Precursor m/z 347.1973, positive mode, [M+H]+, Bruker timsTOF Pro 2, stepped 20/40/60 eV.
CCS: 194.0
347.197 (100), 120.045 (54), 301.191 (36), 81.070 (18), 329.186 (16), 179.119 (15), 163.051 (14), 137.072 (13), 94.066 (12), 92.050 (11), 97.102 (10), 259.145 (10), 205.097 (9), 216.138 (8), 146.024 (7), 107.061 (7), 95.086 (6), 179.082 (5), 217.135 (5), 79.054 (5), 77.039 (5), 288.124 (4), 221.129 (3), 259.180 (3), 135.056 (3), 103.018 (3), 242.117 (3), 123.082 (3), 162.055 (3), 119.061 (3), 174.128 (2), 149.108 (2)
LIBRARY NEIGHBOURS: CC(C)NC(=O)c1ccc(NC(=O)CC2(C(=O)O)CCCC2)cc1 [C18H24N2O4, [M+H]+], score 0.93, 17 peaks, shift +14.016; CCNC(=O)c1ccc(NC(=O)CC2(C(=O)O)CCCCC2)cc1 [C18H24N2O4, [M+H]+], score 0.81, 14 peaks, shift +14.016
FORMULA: C19H26N2O4
FRAGMENTS: 329.186 C19H25N2O3+; 301.191 C18H25N2O2+; 179.119 C10H15N2O+; 163.051 C8H7N2O2+; 137.072 C7H9N2O+; 120.045 C7H6NO+; 94.066 C6H8N+; 81.070 C6H9+
RDBE: 8
SMILES: CC(C)NC(=O)c1ccc(NC(=O)CC2(C(=O)O)CCCCC2)cc1
